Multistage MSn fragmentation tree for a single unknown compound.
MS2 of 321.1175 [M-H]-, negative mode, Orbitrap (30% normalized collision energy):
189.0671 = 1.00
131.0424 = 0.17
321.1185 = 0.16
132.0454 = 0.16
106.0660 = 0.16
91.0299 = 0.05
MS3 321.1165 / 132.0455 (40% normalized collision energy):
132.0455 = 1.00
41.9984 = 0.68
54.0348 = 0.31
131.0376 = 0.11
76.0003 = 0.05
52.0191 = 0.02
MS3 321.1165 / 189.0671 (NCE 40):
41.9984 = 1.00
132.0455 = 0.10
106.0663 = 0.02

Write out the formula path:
C15H15F2N4O2-, minus C7H9F2N3O gives C8H6NO-
C15H15F2N4O2-, minus C5H6F2N2 gives C10H9N2O2-
Composition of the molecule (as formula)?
C15H16F2N4O2
Canonical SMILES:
n1c(C(F)F)c(C(=O)Nc2cc(C(=O)NC)ccc2C)cn1C
Compound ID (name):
3-(difluoromethyl)-1-methyl-N-[2-methyl-5-(methylcarbamoyl)phenyl]-1H-pyrazole-4-carboxamide
